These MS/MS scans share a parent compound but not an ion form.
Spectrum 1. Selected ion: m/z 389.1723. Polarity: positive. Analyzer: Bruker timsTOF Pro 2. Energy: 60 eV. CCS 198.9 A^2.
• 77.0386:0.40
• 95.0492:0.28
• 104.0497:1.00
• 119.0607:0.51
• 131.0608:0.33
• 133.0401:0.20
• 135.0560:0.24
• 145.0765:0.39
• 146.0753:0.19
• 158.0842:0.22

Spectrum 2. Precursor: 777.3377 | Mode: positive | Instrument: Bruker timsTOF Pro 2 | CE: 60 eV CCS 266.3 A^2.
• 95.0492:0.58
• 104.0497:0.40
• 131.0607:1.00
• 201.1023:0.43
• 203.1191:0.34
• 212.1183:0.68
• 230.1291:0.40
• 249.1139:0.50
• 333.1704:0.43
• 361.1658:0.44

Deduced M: 388.1650 from 389.1723 as [M+H]+, 388.1652 from 777.3377 as [2M+H]+.
- What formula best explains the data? C21H20N6O2
- Main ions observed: from the [M+H]+ precursor, 145.0765 C9H9N2+, 131.0608 C8H7N2+, 119.0607 C7H7N2+, 104.0497 C7H6N+, 77.0386 C6H5+
- Suggested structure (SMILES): O=C(Cn1nnc(-c2ccccc2)n1)N1c2ccccc2NC(=O)C12CCCC2
- Title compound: 1'-[2-(5-phenyl-2H-1,2,3,4-tetrazol-2-yl)acetyl]-3',4'-dihydro-1'H-spiro[cyclopentane-1,2'-quinoxalin]-3'-one
